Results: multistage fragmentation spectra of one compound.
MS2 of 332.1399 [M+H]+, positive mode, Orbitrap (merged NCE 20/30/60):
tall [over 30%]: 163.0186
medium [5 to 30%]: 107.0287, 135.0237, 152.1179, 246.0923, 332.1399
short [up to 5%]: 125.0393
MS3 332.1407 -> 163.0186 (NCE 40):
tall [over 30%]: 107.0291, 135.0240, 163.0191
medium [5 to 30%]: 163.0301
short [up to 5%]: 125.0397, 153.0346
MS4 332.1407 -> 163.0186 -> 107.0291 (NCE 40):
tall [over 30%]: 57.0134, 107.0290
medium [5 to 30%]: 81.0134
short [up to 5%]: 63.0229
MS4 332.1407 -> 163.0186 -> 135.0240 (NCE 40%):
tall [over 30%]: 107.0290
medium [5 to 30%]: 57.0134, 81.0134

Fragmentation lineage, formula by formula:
C17H19FN3O3+ -(C8H15N3O)-> C9H4FO2+ -(C2O2)-> C7H4F+
C17H19FN3O3+ -(C8H15N3O)-> C9H4FO2+ -(CO)-> C8H4FO+
{"formula": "C17H18FN3O3", "smiles": "O=C(c1cc(F)cc2ccoc12)N1CCC(N2CCNC2=O)CC1"}
